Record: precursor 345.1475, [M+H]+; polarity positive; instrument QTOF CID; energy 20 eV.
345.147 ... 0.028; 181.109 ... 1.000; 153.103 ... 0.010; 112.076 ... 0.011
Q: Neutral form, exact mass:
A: 344.1397
Q: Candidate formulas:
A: C16H17FN6O2 (+1.5 ppm), C17H26Cl2N2O (-5.8 ppm), C13H21FN6O2S (-8.3 ppm); 69 CHNOPSFCl formulas within 10 ppm
Q: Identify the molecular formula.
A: C16H17FN6O2
Q: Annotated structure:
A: Fc1ccccc1-c1noc(CN2CCC(O)(Cn3ccnn3)C2)n1
